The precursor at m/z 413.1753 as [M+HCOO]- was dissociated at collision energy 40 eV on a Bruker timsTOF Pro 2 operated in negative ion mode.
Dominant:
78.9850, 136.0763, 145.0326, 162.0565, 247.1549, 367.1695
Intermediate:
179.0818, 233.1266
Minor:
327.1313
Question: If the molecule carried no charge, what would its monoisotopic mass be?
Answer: 368.1770
Question: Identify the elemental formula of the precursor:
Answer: C19H29N2O6S-
Question: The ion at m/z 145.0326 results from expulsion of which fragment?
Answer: C13H20N2O4
Question: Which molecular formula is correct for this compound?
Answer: C18H28N2O4S
Question: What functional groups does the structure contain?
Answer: urea; benzene ring
Question: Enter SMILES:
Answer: c1(CNC(=O)NC2CCC(C)S(=O)(=O)C2)ccc(C)cc1OC(C)C
